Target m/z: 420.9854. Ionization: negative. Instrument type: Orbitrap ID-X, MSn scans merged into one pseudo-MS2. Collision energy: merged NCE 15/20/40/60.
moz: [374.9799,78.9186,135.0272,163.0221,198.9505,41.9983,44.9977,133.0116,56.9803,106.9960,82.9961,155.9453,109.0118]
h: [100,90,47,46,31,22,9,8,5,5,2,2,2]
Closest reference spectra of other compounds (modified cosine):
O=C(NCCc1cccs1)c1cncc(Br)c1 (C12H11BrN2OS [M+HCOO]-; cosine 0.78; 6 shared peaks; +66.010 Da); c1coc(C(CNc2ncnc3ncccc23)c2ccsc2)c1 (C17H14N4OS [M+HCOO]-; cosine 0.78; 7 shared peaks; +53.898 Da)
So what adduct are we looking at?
[M+HCOO]-
Give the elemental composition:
C16H13BrN2O2S
Report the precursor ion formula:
C17H14BrN2O4S-
Identify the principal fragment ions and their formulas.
374.9799 C16H12BrN2O2S-; 198.9505 C6H4BrN2O-; 163.0221 C9H7OS-; 135.0272 C8H7S-; 133.0116 C8H5S-; 106.9960 C6H3S-; 78.9186 Br-; 41.9983 CNO-
What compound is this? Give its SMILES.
O=C(NCC(c1ccsc1)c1ccco1)c1cncc(Br)c1
